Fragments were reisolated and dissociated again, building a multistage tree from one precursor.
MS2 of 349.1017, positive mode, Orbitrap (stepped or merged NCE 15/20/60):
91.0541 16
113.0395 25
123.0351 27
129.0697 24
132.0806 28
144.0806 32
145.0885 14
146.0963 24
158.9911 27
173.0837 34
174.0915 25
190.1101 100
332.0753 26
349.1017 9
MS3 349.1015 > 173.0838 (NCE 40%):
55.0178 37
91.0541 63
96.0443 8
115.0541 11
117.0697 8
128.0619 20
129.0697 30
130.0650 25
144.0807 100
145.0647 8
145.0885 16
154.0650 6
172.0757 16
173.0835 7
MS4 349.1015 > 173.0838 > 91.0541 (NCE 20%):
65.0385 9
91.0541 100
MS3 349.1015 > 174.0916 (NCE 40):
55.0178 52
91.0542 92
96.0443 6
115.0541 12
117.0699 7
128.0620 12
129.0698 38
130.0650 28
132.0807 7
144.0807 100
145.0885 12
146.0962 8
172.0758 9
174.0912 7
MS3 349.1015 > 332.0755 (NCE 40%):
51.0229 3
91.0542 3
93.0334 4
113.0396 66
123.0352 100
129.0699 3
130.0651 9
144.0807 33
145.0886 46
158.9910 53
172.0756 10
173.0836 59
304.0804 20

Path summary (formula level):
C17H18FN2O3S+ -(C6H7FNO2S)-> C11H11NO+ -(C4H4NO)-> C7H7+
C17H18FN2O3S+ -(C6H6FNO2S)-> C11H12NO+
C17H18FN2O3S+ -(H3N)-> C17H15FNO3S+
Q: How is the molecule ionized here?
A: [M+H]+
Q: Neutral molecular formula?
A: C17H17FN2O3S
Q: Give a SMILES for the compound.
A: O=C1CCC(NS(=O)(=O)c2ccc(F)cc2)C(c2ccccc2)N1
